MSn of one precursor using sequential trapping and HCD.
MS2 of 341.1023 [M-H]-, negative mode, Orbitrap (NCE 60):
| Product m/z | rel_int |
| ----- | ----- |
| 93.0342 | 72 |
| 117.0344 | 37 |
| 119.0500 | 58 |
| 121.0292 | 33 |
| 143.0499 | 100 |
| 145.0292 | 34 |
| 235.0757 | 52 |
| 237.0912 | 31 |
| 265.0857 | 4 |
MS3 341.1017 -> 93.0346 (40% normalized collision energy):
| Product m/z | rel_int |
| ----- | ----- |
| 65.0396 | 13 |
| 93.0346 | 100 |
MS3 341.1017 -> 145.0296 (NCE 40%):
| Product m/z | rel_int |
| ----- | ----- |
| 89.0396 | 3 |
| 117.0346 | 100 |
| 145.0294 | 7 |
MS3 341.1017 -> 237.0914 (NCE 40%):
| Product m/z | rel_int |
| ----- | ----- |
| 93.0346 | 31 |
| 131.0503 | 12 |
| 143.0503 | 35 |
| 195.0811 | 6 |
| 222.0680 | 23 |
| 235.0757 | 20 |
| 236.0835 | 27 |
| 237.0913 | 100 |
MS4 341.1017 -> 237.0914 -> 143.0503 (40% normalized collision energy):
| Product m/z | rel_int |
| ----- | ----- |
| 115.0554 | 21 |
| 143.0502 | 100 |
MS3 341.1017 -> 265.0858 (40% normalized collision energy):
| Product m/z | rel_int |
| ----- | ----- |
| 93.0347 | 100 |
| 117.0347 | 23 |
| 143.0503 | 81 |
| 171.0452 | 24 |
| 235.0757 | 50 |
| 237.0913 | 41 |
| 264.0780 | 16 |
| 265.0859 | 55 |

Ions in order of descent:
C19H17O6- -(C13H12O5)-> C6H5O-
C19H17O6- -(C10H12O4)-> C9H5O2-
C19H17O6- -(C3H4O4)-> C16H13O2- -(C6H6O)-> C10H7O-
C19H17O6- -(C2H4O3)-> C17H13O3-
Suggest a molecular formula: C19H18O6
Molecular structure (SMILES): COC(=O)C1C(c2ccc(O)cc2)C(C(=O)O)C1c1ccc(O)cc1
